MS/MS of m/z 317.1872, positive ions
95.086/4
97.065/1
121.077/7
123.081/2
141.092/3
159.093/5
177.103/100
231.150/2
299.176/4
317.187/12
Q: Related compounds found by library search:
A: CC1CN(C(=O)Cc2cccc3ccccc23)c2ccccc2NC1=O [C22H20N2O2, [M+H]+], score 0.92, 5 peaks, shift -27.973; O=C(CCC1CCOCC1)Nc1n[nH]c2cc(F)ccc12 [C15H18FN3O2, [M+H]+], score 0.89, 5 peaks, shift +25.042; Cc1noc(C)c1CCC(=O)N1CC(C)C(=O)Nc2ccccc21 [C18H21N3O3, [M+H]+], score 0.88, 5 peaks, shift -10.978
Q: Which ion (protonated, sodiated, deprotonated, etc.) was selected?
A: [M+H]+
Q: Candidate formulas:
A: C8H25FN8O2S (-1.9 ppm), C18H24N2O3 (+3.9 ppm), C15H28N2O3S (-6.8 ppm), C13H24F4N2O2 (+8.0 ppm); 26 CHNOPSFCl formulas within 10 ppm
Q: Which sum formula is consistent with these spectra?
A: C18H24N2O3
Q: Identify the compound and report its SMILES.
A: CC1CN(C(=O)CCC2CCOCC2)c2ccccc2NC1=O
Q: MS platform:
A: Bruker timsTOF Pro 2
Q: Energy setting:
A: 20 eV
Q: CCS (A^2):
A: 171.3
